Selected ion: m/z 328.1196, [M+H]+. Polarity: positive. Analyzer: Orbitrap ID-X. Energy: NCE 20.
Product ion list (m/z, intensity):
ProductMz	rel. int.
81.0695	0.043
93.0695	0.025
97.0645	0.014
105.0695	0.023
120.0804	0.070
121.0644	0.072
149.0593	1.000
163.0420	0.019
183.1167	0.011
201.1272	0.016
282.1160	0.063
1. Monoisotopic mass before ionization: 327.1140
2. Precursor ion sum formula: C15H22NO5S+
3. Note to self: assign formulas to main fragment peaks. 282.1160 C14H20NO3S+, 149.0593 C9H9O2+, 121.0644 C8H9O+, 120.0804 C8H10N+, 81.0695 C6H9+
4. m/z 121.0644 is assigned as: C8H9O+
5. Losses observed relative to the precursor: CH2O2 (formic acid (or H2O + CO)) to 282.1160
6. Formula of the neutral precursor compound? C15H21NO5S
7. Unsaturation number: 6
8. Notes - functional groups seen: carboxylic acid; sulfonamide; benzene ring
9. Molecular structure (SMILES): Cc1cccc(C(NS(=O)(=O)CC2CCCCO2)C(=O)O)c1
